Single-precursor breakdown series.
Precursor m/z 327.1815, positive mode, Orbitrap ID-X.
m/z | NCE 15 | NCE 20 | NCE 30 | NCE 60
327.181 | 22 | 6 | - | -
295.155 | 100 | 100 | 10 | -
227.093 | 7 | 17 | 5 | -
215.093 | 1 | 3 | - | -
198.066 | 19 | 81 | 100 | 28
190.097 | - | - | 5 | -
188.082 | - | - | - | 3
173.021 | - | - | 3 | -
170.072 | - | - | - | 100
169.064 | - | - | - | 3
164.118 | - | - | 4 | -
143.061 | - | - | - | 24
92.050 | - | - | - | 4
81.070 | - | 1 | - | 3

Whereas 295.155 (C17H19N4O+) is the most intense fragment under gentle conditions, 170.072 (C10H8N3+) prevails under harsh ones.
Adduct: [M+H]+
Fragments: 295.155 C17H19N4O+, 227.093 C12H11N4O+, 198.066 C11H8N3O+, 170.072 C10H8N3+, 143.061 C9H7N2+
Formula: C18H22N4O2
Name: N-[3-(4-methoxy-4-methylpiperidine-1-carbonyl)phenyl]pyrazin-2-amine
Smiles: COC1(C)CCN(C(=O)c2cccc(Nc3cnccn3)c2)CC1
